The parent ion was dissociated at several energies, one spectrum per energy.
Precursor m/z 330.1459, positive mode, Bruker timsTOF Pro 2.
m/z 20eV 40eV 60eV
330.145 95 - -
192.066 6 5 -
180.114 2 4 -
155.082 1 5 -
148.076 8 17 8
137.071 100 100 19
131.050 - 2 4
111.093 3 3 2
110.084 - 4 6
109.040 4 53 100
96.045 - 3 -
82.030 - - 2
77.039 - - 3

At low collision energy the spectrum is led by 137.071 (C7H9N2O+); at high energy, 109.040 (C5H5N2O+) takes over.
Question: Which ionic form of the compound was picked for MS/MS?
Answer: [M+H]+
Question: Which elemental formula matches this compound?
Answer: C17H19N3O4
Question: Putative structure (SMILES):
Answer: n1(CC)cc(C(=O)N2CCOc3ccccc3C2C(=O)O)c(C)n1
